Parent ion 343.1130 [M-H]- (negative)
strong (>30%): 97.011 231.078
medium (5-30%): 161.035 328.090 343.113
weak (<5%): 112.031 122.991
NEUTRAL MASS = 344.1195
FORMULA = C18H20N2O3S
PRECURSOR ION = C18H19N2O3S-
FRAGMENTS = 328.090 C17H16N2O3S-; 231.078 C12H11N2O3-; 161.035 C8H5N2O2-; 122.991 C6H3OS-; 97.011 C5H5S-
SMILES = CN1C(=O)C(C)(C)COc2ccc(NC(=O)Cc3cccs3)cc21
INSTRUMENT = Orbitrap ID-X
COLLISION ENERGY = NCE 30
